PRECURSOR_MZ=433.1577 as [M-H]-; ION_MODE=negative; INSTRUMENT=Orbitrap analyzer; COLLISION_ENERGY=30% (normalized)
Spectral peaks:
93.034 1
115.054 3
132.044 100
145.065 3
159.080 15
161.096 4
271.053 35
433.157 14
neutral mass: 434.1664
formula: C25H26N2O3S
rdbe: 14
smiles: O=C(Cc1ccc(NC(=O)C2(c3ccccc3)CCOCC2)cc1)NCc1cccs1
